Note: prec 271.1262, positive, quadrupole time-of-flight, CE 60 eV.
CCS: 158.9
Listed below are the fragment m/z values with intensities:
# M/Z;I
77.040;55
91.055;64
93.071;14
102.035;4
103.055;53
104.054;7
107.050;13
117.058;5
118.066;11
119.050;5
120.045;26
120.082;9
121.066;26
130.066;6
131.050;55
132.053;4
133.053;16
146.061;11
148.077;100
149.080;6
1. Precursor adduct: [M+H]+
2. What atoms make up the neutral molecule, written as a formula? C13H16F2N2O2
3. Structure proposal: C(=O)(NCC(C)(F)F)C1NCCOc2ccccc21
